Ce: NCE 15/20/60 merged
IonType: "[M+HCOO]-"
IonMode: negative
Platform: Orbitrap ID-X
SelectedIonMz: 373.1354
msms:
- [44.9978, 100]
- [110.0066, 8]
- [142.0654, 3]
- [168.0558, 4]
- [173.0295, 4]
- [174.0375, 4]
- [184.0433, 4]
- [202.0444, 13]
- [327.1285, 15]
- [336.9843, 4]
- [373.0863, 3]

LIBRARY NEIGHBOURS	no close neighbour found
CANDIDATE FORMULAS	C12H24O10 (+0.8 ppm), C14H21FN4O2S (+0.8 ppm), C12H26FN2O3PS (-4.2 ppm), C17H20N4OS (+4.3 ppm), C13H25FO6S (+4.9 ppm); 24 CHNOPSFCl formulas within 5 ppm
FORMULA	C17H20N4OS
FRAGMENTS	327.1285 C17H19N4OS-, 202.0444 C10H8N3S-, 110.0066 C5H4NS-
NEUTRAL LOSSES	CH2O2 (formic acid from the adduct) to 327.1285
SMILES	O=C(CSc1ccc(-c2ccncc2)nn1)NC1CCCCC1
